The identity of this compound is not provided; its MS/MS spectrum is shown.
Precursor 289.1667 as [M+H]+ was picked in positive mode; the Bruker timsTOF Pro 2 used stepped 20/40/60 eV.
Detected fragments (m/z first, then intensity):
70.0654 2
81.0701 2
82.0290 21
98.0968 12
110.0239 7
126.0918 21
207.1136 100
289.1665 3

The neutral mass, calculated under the [M+H]+ assumption, is 289.1667 - 1.0073 = 288.1594 Da.
formula_candidates=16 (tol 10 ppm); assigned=C15H20N4O2; error=+2.8 ppm; rdbe=8
Major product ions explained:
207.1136 C11H15N2O2+, loss of C4H6N2
126.0918 C7H12NO+, loss of C8H9N3O
110.0239 C5H4NO2+, loss of C10H17N3
98.0968 C6H12N+, loss of C9H9N3O2
82.0290 C4H4NO+, loss of C11H17N3O
Structural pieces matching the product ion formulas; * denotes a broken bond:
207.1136 *CC1CCCCN1C(=O)c1cc(C)no1
126.0918 *CC1CCCCN1C(*)=O
110.0239 *C(=O)c1cc(C)no1
98.0968 *CC1CCCCN1*
Thus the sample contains 1-(3-methyl-1,2-oxazole-5-carbonyl)-2-[(4-methyl-1H-pyrazol-1-yl)methyl]piperidine (C15H20N4O2), drawn as c1c(C)noc1C(=O)N1CCCCC1Cn1cc(C)cn1.
